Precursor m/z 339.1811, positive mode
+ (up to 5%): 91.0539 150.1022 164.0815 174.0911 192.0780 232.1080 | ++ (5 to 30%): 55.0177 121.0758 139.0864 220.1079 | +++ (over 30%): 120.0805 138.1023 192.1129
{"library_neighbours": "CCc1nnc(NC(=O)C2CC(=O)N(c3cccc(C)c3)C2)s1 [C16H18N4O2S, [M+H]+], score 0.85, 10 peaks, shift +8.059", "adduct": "[M+H]+", "formula": "C19H22N4O2", "fragments": "192.1129 C10H14N3O+; 138.1023 C7H12N3+; 120.0805 C8H10N+", "smiles": "Cc1ccc(N2CC(C(=O)Nc3c4c(nn3C)CCC4)CC2=O)cc1", "instrument": "Orbitrap ID-X", "collision_energy": "60% (normalized)"}
